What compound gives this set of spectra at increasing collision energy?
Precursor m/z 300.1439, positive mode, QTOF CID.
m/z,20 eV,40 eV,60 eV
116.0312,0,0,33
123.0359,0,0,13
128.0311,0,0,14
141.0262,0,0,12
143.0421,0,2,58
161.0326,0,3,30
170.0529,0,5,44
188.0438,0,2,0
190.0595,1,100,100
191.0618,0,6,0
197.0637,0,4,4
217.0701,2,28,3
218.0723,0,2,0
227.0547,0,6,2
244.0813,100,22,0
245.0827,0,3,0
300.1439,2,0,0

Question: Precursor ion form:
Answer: [M+H]+
Question: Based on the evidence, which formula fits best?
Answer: C13H16F3N5
Question: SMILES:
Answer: Cc1cc(C(F)(F)F)nc(Nc2cnn(C(C)(C)C)c2)n1
